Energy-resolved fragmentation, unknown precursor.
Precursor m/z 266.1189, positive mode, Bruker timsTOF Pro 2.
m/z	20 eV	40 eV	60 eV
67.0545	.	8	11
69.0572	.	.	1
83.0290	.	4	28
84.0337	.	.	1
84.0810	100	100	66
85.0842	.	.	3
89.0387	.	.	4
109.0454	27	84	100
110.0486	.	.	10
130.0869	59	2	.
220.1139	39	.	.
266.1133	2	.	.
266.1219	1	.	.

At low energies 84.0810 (C5H10N+) dominates the spectrum; 109.0454 (C7H6F+) does so at high energies.
Question: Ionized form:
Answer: [M+H]+
Question: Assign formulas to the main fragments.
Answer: 220.1139 C13H15FNO+; 130.0869 C6H12NO2+; 109.0454 C7H6F+; 84.0810 C5H10N+; 67.0545 C5H7+
Question: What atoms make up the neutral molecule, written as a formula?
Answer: C14H16FNO3
Question: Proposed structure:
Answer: O=C(Cc1ccc(F)cc1)NC1(C(=O)O)CCCC1
